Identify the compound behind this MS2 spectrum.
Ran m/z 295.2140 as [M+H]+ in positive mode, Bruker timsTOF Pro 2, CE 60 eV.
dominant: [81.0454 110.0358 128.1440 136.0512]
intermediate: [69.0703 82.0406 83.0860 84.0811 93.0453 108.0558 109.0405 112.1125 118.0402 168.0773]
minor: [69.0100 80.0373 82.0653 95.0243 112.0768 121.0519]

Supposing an [M+H]+ ion, M works out to 295.2140 - 1.0073 = 294.2067 Da.
The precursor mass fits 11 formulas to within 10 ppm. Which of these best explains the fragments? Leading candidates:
C8H26N10S +1.6 ppm, 32%
C15H26N4O2 +3.9 ppm, 96%
C10H27ClN8 +6.8 ppm, 73%
C20H26N2 -9.8 ppm, 44%
m/z 112.0768: C6H10NO+ (C15H26N4O2); unassigned (C10H27ClN8).
best_formula=C15H26N4O2 ppm_error=+3.9 rdbe=5
With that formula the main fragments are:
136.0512 C6H6N3O+, loss of C9H21NO
128.1440 C8H18N+, loss of C7H9N3O2
118.0402 C6H4N3+, loss of C9H23NO2
110.0358 C4H4N3O+, loss of C11H23NO
108.0558 C5H6N3+, loss of C10H21NO2
84.0811 C5H10N+, loss of C10H17N3O2; tetrahydropyridinium (piperidine type)
83.0860 C6H11+, loss of C9H16N4O2
82.0406 C3H4N3+, loss of C12H23NO2
81.0454 C4H5N2+, loss of C11H22N2O2
Candidate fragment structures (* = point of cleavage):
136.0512 *CCn1ccc(NC(*)=O)n1
128.1440 *N1CCC(C(C)C)CC1
110.0358 *C(=O)Nc1ccn(*)n1
108.0558 *CCn1ccc(N*)n1
The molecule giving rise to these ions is N(C(=O)N1CCC(C(C)C)CC1)c1ccn(CCOC)n1 (C15H26N4O2).
